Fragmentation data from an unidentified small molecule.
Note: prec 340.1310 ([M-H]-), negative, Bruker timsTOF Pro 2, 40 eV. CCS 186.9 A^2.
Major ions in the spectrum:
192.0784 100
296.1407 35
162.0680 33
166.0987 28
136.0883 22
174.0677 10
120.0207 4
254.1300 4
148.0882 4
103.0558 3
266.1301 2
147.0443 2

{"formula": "C18H19N3O4", "smiles": "O=C1OC(C(=O)Nc2cc(C3CCOCC3)[nH]n2)Cc2ccccc21"}
